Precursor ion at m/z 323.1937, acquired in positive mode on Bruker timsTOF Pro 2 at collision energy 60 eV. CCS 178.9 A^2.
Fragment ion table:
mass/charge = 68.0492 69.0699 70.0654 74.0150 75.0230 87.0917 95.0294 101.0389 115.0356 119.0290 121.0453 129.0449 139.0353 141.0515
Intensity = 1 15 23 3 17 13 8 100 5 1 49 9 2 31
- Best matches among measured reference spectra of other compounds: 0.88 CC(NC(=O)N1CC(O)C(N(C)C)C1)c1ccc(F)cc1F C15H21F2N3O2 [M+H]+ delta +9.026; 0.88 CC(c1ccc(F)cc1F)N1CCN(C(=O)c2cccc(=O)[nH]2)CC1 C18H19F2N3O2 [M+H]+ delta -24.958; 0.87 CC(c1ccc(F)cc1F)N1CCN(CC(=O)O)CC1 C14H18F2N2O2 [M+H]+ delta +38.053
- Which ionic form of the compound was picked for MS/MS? [M+H]+
- Exact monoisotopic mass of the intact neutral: 322.1857
- what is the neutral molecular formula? C18H24F2N2O
- Formula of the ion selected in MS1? C18H25F2N2O+
- Main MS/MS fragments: 141.0515 C8H7F2+, 121.0453 C8H6F+, 101.0389 C8H5+
- What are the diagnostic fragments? 70.0654 = pyrrolinium (proline/pyrrolidine immonium)
- What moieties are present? amide; secondary amine; benzene ring; pyrrolidine; aryl fluoride
- Please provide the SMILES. CC(NC1CCN(C(=O)C2CCCC2)C1)c1cc(F)cc(F)c1
